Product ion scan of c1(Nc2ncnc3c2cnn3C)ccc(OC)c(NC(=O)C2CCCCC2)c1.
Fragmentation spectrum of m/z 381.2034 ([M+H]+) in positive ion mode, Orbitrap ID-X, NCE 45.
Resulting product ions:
>30%: 83.0851 [C6H11+], 271.1304 [C13H15N6O+], 55.0540 [C4H7+]
5-30%: 256.1067
<5%: 381.2036 [C20H25N6O2+], 281.1140 [C14H13N6O+]
